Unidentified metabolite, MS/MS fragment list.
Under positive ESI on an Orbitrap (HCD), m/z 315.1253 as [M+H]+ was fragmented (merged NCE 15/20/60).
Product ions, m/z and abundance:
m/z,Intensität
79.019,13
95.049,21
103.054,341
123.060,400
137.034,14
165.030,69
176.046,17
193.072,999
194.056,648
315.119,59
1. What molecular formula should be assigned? C16H15FN4O2
2. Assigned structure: COc1ccc2nc(C(=O)NC(C)c3ccc(F)cc3)cn2n1
